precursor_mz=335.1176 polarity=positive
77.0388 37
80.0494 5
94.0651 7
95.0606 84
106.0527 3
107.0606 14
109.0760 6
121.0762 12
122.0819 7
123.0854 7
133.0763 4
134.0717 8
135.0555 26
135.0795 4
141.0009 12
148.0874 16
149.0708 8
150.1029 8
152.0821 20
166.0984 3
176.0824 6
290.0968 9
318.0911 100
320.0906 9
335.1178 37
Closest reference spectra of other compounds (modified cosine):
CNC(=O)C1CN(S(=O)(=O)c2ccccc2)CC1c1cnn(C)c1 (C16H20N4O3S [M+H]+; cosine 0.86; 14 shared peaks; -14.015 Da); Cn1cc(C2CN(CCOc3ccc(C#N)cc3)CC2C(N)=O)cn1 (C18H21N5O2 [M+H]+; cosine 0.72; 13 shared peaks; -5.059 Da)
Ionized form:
[M+H]+
Which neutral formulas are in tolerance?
C15H18N4O3S (+1.1 ppm), C16H11FN8 (+3.8 ppm), C11H20F2O9 (+8.3 ppm), C18H20FO3P (-9.2 ppm); 76 CHNOPSFCl formulas within 10 ppm
Formula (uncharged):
C15H18N4O3S
What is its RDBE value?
9
Report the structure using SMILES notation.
Cn1cc(C2CN(S(=O)(=O)c3ccccc3)CC2C(N)=O)cn1
Instrument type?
Bruker timsTOF Pro 2
Which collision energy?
20/40/60 eV combined
Collision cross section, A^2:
179.7
